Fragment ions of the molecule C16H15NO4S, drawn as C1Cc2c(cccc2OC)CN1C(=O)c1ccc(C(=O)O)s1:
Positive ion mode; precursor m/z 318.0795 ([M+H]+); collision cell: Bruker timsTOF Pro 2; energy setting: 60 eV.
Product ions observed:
m/z	intensity	Annotation
77.0384	31	C6H5+
79.0542	34	C6H7+
82.9948	332	C4H3S+
91.0545	65	C7H7+
103.0545	29	C8H7+
105.0702	55	C8H9+
110.9904	999	C5H3OS+
112.9864	59
115.0544	33	C9H7+
146.0602	39	C9H8NO+
147.0671	38
154.9803	811	C6H3O3S+
156.9754	44
CCS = 174.0
